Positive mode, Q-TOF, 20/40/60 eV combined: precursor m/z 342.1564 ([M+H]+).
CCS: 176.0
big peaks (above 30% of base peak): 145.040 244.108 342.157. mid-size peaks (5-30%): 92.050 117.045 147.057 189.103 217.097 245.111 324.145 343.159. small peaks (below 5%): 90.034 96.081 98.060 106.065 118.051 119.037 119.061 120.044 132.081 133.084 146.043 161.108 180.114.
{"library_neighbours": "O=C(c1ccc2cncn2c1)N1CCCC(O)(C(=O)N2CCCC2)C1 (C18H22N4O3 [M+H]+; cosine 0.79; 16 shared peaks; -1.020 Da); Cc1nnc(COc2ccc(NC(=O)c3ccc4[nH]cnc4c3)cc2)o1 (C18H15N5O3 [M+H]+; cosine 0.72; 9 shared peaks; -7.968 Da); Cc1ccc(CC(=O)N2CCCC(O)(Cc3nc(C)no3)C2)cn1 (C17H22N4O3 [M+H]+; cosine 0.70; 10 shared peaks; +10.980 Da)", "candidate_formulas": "C17H19N5O3 (+1.0 ppm), C17H27NO2S2 (+2.4 ppm), C11H21F2N5O5 (-5.7 ppm), C15H16FN9 (-6.3 ppm); 44 CHNOPSFCl formulas within 10 ppm", "formula": "C17H19N5O3", "fragments": "244.108 C13H14N3O2+; 147.057 C8H7N2O+; 145.040 C8H5N2O+; 117.045 C7H5N2+; 92.050 C6H6N+", "groups": "amide, alcohol, pyridine, piperidine, imidazole", "smiles": "C1CCC(O)(Cc2nc(C)no2)CN1C(=O)c1ccc2cncn2c1", "name": "1-{imidazo[1,5-a]pyridine-6-carbonyl}-3-[(3-methyl-1,2,4-oxadiazol-5-yl)methyl]piperidin-3-ol"}
